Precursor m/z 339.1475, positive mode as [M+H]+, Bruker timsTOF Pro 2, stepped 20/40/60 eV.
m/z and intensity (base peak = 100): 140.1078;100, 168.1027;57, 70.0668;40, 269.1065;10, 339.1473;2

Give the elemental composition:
C17H23ClN2O3
Translate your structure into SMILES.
C(CNC(=O)C1CCCN1C(=O)C(C)C)Oc1ccc(Cl)cc1
